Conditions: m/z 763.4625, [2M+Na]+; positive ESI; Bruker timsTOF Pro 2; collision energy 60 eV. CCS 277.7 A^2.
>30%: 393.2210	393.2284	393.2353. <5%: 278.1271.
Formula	C21H30N4O2
Smiles	Cc1c(C(C)(C)C)nn(-c2ccccc2)c1NC(=O)N1CCC(C)(O)CC1
